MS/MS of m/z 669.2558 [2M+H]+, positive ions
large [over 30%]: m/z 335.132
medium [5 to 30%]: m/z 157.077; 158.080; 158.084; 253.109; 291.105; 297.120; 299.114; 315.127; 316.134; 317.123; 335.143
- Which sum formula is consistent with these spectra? C16H16F2N4O2
- Product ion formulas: 291.105 C14H13F2N4O+; 253.109 C14H13N4O+; 157.077 C10H9N2+
- What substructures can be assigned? amide, lactam, benzene ring, pyrazole
- Which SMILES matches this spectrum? O=C1CCCc2cc(NC(=O)c3ccnn3CC(F)F)ccc2N1
- Instrument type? Bruker timsTOF Pro 2
- Collision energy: 60 eV
- CCS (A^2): 278.2
